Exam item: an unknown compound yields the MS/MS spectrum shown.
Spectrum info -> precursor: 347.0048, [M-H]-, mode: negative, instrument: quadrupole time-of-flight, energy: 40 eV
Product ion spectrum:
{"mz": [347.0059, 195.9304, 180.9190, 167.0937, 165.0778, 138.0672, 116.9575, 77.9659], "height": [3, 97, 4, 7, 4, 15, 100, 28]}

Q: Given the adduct [M-H]-, what is the neutral mass? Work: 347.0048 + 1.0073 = 348.0121 Da.
Mass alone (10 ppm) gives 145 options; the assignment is C11H13ClN4O3S2, error +0.9 ppm, RDBE 7.
Product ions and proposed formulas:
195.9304 C4H3ClNO2S2-, loss of C7H9N3O
167.0937 C7H11N4O-, loss of C4HClO2S2
138.0672 C6H8N3O-, loss of C5H4ClNO2S2
116.9575 C4H2ClS-, loss of C7H10N4O3S
77.9659 NO2S-, loss of C11H12ClN3OS
What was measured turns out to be O=c1nc(C2CCN(S(=O)(=O)c3sccc3Cl)CC2)[nH][nH]1, i.e. C11H13ClN4O3S2.
